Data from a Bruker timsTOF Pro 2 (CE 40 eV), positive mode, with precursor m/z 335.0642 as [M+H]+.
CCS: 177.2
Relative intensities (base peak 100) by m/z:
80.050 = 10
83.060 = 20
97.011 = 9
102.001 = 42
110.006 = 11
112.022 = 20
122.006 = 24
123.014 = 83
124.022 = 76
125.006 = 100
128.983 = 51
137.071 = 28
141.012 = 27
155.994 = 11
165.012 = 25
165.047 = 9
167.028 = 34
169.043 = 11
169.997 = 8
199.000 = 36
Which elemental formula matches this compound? C14H14N4O2S2. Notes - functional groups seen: thioether; thiophene. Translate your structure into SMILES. Cc1ccsc1-c1nnc(SC(C)c2nc(C3CC3)no2)o1. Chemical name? 2-{[1-(3-cyclopropyl-1,2,4-oxadiazol-5-yl)ethyl]sulfanyl}-5-(3-methylthiophen-2-yl)-1,3,4-oxadiazole.
